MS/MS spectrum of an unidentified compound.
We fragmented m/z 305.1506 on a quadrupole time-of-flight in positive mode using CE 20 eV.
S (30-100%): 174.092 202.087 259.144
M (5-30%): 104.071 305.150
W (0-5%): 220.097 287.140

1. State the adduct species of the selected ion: [M+H]+
2. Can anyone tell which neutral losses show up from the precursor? H2O (water) to 287.140; CH2O2 (formic acid (or H2O + CO)) to 259.144
3. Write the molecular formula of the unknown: C16H20N2O4
4. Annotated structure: c1cc(N2CCCC2=O)ccc1CC(=O)NC(CC)C(=O)O
